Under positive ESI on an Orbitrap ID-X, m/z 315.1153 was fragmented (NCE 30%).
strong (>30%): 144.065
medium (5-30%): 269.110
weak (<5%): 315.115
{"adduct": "[M+H]+", "formula": "C14H16F2N2O4", "precursor_ion": "C14H17F2N2O4+", "rdbe": "7", "groups": "carboxylic acid, amide, tertiary amine, benzene ring, morpholine, aryl fluoride", "smiles": "O=C(CC(C(=O)O)N1CCOCC1)Nc1ccc(F)cc1F"}
